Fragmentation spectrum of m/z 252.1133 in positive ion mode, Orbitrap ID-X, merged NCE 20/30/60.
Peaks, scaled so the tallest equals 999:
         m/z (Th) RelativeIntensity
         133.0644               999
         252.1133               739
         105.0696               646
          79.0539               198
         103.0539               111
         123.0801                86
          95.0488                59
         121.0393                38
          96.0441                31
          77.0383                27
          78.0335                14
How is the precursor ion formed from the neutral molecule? [M+H]+
Neutral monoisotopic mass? 251.1059
Q: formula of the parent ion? C15H14N3O+
Determine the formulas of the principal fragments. 105.0696 C8H9+, 103.0539 C8H7+
What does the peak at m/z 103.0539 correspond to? C8H7+
What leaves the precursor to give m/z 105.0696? C7H5N3O
Indicative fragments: 77.0383 = phenyl
Composition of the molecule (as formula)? C15H13N3O
Total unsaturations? 11
Which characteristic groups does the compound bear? benzene ring; pyridine
Propose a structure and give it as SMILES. n1c(-c2ccccn2)noc1-c1cc(C)ccc1C
